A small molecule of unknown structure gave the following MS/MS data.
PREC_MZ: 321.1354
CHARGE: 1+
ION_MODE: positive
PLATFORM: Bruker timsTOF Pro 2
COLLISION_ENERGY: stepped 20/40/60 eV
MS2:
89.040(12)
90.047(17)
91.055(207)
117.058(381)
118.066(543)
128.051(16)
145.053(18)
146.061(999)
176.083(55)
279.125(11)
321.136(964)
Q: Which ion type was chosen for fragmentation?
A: [M+H]+
Q: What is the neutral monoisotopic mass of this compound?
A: 320.1273
Q: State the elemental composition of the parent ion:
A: C18H17N4O2+
Q: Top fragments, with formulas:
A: 176.083 C9H10N3O+; 146.061 C9H8NO+; 118.066 C8H8N+; 117.058 C8H7N+
Q: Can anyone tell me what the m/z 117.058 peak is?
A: C8H7N+
Q: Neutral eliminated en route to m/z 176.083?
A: C9H7NO
Q: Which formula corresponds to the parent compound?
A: C18H16N4O2
Q: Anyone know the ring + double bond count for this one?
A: 13
Q: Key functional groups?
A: ester, benzene ring, pyridine
Q: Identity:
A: 4-(1-methyl-1H-1,2,4-triazol-3-yl)phenyl 2-cyclopropylpyridine-3-carboxylate
Q: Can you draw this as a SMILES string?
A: Cn1cnc(-c2ccc(OC(=O)c3cccnc3C3CC3)cc2)n1
